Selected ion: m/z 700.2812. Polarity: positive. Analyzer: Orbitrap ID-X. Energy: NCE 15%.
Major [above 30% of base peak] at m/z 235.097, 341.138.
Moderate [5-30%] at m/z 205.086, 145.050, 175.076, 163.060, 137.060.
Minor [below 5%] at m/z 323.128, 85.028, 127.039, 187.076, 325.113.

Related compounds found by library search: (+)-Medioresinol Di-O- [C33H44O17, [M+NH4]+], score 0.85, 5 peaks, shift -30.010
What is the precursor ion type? [M+NH4]+
Elemental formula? C32H42O16
Annotated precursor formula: C32H46NO16+
Count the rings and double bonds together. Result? 12
2D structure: COc1cc(C2OCC3C(c4ccc(OC5OC(CO)C(O)C(O)C5O)c(OC)c4)OCC23)ccc1OC1OC(CO)C(O)C(O)C1O
What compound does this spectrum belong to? Pinoresinol diglucoside
It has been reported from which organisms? Eucommia ulmoides, Sedum sarmentosum, Eleutherococcus senticosus
